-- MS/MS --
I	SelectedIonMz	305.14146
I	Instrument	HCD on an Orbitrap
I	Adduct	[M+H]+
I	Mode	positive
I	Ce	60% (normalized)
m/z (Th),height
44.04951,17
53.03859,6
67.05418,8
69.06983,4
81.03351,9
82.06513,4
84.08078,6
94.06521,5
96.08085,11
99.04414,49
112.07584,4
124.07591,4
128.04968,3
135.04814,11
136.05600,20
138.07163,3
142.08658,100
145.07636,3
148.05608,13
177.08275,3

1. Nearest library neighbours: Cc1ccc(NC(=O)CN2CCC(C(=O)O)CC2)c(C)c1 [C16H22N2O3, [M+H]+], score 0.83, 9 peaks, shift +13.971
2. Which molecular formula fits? C15H17FN4O2
3. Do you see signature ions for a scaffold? 84.08078 = tetrahydropyridinium (piperidine type)
4. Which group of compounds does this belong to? Azoles / Triazoles
5. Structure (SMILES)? O=C(O)C1CCN(Cc2cnnn2-c2ccccc2F)CC1
